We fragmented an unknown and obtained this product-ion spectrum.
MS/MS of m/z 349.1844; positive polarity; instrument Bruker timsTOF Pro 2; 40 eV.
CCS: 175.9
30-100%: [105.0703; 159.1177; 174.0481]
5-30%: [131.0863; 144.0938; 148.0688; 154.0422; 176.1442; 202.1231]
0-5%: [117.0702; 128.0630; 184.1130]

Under [M+H]+, neutral M equals 349.1844 - 1.0073 = 348.1771 Da.
Of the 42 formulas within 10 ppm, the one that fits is C18H22F2N4O (+2.7 ppm, RDBE 9).
Observed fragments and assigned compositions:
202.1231 C13H16NO+, loss of C5H7F2N3
174.0481 C6H6F2N3O+, loss of C12H17N
154.0422 C6H5FN3O+, loss of C12H18FN
148.0688 C5H8F2N3+, loss of C13H15NO
117.0702 C9H9+, loss of C9H14F2N4O
105.0703 C8H9+, loss of C10H14F2N4O
Compound: N-[1-(2,2-difluoroethyl)-1H-pyrazol-3-yl]-2-[(2-methylphenyl)methyl]pyrrolidine-1-carboxamide. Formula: C18H22F2N4O. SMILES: Cc1ccccc1CC1CCCN1C(=O)Nc1ccn(CC(F)F)n1.
Other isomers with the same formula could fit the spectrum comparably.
